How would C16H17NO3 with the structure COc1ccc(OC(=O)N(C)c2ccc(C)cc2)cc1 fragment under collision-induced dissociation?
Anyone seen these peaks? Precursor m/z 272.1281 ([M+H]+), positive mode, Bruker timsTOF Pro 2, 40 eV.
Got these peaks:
77.038 4 C6H5+
79.054 3 C6H7+
91.054 19 C7H7+
93.070 6 C7H9+
107.050 4 C7H7O+
120.081 100 C8H10N+
133.053 6 C8H7NO+
148.076 9 C9H10NO+
